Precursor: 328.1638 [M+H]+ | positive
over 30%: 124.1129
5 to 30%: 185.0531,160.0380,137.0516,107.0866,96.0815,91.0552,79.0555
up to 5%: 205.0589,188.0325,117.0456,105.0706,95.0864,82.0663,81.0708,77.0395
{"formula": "C16H20F3N3O", "fragments": "188.0325 C8H5F3NO+; 185.0531 C8H7F2N2O+; 160.0380 C7H5F3N+; 124.1129 C8H14N+; 96.0815 C6H10N+", "groups": "amide; primary amine; pyridine; trifluoromethyl", "smiles": "NC1CC12CCC(NC(=O)Cc1cnccc1C(F)(F)F)CC2", "instrument": "Bruker timsTOF Pro 2", "collision_energy": "40 eV", "ccs": "206.4"}
